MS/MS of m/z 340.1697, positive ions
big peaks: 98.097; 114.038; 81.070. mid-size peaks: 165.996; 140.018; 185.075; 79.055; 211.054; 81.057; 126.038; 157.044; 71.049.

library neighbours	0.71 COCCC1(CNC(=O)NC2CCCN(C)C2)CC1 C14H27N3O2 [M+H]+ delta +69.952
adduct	[M+H]+
neutral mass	339.1617
formula	C16H25N3O3S
fragments	165.996 C7H4NO2S+, 140.018 C6H6NOS+, 114.038 C5H8NS+, 98.097 C6H12N+, 81.070 C6H9+
smiles	CCNC(=O)c1cc(NC(=O)NCC2(CCOC)CC2)c(C)s1
instrument	Bruker timsTOF Pro 2
collision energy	40 eV
ccs	186.5
